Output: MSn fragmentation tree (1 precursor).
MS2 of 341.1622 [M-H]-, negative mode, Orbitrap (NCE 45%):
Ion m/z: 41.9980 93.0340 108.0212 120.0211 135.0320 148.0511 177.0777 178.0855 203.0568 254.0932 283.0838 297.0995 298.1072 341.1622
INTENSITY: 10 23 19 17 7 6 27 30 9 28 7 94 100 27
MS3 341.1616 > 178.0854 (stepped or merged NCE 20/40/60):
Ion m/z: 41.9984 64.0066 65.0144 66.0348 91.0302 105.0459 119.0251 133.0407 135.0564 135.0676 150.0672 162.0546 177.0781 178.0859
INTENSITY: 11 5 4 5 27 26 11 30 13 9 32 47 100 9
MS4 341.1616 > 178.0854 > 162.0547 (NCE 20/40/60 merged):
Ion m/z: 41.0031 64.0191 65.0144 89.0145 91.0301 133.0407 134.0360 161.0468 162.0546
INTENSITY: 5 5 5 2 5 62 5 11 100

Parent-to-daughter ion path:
C18H21N4O3- -(C10H11O2)-> C8H10N4O- -(CH4)-> C7H6N4O-
formula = C18H22N4O3
smiles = CC(C)Oc1ccc(C(=O)Nc2nn(C)c3c2C(C)CC(=O)N3)cc1
